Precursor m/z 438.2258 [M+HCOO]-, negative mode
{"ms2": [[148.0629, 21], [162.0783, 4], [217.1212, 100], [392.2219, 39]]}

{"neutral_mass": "393.2277", "formula": "C21H27N7O", "smiles": "Cc1cc(C)cc(C(C)NC(=O)N2CCN(c3ncnc4c3cnn4C)CC2)c1", "instrument": "Bruker timsTOF Pro 2", "collision_energy": "20/40/60 eV combined", "ccs": "212.9"}
